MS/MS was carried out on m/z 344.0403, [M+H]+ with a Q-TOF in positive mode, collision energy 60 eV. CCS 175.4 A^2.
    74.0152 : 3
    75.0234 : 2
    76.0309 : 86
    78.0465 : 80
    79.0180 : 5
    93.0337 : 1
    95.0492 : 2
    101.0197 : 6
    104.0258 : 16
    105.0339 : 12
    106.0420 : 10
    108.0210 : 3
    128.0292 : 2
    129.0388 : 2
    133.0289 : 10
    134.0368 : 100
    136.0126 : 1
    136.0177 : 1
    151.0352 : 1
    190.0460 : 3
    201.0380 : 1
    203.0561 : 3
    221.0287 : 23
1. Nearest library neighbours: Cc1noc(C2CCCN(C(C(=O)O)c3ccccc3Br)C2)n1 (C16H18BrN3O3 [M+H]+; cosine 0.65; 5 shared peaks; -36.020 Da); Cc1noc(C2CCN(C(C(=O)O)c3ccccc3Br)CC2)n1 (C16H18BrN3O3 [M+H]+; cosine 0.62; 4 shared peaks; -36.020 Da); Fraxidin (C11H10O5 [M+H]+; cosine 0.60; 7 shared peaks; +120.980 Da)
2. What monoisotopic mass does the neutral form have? 343.0326
3. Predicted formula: C14H11F2NO5S
4. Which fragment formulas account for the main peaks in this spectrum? 104.0258 C7H4O+, 78.0465 C6H6+, 76.0309 C6H4+
5. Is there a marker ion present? 105.0339 = benzoyl
6. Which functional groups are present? carboxylic acid; methoxy; aniline nitrogen; sulfonamide; benzene ring; aryl fluoride
7. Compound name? 5-[(3,4-difluorophenyl)sulfamoyl]-2-methoxybenzoic acid
8. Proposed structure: COc1ccc(S(=O)(=O)Nc2ccc(F)c(F)c2)cc1C(=O)O
